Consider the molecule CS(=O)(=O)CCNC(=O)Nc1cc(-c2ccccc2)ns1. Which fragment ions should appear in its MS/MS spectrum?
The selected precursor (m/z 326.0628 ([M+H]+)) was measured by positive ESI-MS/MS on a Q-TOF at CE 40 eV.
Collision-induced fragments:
above 30% of base peak: 177.0490,203.0283
5-30%: 205.0241
below 5%: 74.0063,99.9858,124.0441,140.0533,141.0563,150.0375,160.0225,175.0339,176.0404,179.0449
CCS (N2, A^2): 173.9
